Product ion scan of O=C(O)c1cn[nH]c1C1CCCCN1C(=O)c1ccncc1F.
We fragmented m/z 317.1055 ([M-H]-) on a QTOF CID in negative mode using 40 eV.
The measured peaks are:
[76.0194,0.04] "C5H2N-"
[96.0259,0.35] "C5H3FN-"
[106.0536,0.03] "C6H6N2-"
[116.0377,0.03] "C7H4N2-"
[117.0452,0.14] "C7H5N2-"
[133.0769,0.04] "C8H9N2-"
[144.0323,0.03] "C8H4N2O-"
[144.0565,0.05] "C8H6N3-"
[168.0559,0.04] "C10H6N3-"
[172.0514,0.06] "C9H6N3O-"
[176.0822,0.12] "C9H10N3O-"
[184.0523,1.00]
[193.0505,0.04]
[199.0640,0.07]
[208.0875,0.03]
[235.0996,0.05] "C11H12FN4O-"
CCS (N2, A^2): 166.5
